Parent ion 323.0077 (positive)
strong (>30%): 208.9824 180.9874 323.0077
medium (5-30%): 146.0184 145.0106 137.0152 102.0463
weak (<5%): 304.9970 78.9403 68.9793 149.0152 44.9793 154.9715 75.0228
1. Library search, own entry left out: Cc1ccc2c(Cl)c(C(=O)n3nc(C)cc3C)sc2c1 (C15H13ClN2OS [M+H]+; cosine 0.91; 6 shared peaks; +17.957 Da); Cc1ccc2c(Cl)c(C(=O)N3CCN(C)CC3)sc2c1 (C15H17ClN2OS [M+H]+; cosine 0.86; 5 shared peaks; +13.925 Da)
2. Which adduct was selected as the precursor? [M+H]+
3. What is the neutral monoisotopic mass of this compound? 322.0001
4. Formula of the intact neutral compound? C14H11ClN2OS2
5. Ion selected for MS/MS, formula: C14H12ClN2OS2+
6. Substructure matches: amide; benzene ring; thiophene; thiazole; aryl chloride
7. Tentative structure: Cc1ccc2c(Cl)c(C(=O)Nc3nc(C)cs3)sc2c1
8. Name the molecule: 3-chloro-6-methyl-N-(4-methyl-1,3-thiazol-2-yl)-1-benzothiophene-2-carboxamide
9. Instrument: Orbitrap ID-X, MSn scans merged into one pseudo-MS2
10. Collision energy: merged NCE 20/30/40/60
